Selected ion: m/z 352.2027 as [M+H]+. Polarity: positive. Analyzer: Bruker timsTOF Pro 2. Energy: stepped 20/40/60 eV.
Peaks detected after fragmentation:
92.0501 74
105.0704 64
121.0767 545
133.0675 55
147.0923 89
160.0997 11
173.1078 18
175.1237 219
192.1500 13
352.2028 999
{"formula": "C21H25N3O2", "smiles": "Cc1ccc(N2CCC(NC(=O)C3COc4ccccc4C3)CC2)nc1"}
